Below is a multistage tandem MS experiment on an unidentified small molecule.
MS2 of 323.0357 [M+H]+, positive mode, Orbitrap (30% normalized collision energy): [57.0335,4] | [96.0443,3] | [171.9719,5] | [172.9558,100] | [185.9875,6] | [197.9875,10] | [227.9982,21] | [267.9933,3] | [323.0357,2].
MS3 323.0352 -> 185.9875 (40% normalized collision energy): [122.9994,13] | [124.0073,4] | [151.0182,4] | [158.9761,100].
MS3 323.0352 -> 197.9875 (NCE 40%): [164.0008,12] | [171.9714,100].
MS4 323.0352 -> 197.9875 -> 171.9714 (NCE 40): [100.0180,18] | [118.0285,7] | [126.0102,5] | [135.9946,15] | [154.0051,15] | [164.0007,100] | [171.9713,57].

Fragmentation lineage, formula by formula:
C15H13Cl2N2O2+ -(C7H7NO2)-> C8H6Cl2N+
C15H13Cl2N2O2+ -(C6H7NO2)-> C9H6Cl2N+ -(C2H2)-> C7H4Cl2N+
Q: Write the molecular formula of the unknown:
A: C15H12Cl2N2O2
Q: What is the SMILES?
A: O=C(c1ccc(Cl)cc1Cl)N1CC(Oc2ccncc2)C1
